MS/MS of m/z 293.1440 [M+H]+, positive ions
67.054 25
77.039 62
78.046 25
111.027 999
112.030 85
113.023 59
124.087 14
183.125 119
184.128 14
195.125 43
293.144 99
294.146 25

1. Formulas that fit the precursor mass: C9H15F3N8 (-1.6 ppm), C11H18F6N2 (-2.4 ppm), C14H20N4OS (+3.2 ppm), C11H24N4OS2 (-8.3 ppm); 25 CHNOPSFCl formulas within 10 ppm
2. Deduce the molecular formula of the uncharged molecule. C14H20N4OS
3. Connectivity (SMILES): CCn1cnnc1C1CN(Cc2sccc2C)CCO1
4. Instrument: Bruker timsTOF Pro 2
5. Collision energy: 20/40/60 eV combined
6. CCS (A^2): 163.8
